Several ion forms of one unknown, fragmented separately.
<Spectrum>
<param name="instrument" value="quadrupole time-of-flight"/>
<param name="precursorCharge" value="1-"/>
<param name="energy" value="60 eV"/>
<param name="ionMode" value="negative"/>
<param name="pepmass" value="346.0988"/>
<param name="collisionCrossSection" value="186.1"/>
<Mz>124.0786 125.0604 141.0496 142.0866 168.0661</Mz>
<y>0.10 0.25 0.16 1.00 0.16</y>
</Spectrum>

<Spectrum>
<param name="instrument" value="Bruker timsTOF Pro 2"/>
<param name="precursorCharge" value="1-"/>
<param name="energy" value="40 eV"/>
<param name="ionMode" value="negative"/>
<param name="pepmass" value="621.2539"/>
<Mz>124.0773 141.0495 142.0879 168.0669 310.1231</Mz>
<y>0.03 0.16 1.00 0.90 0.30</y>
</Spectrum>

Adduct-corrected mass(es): 311.1294 from 346.0988 as [M+Cl]-; 311.1306 from 621.2539 as [2M-H]-.
Composition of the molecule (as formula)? C14H21N3O3S. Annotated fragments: from the [2M-H]- precursor, 310.1231 C14H20N3O3S-; 168.0669 C8H10NO3-; 142.0879 C7H12NO2-; 141.0495 C6H9N2S-. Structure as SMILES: CCc1nc(NC(=O)NC2CCC(C(=O)O)CC2)sc1C. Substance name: 4-{[(4-ethyl-5-methyl-1,3-thiazol-2-yl)carbamoyl]amino}cyclohexane-1-carboxylic acid.
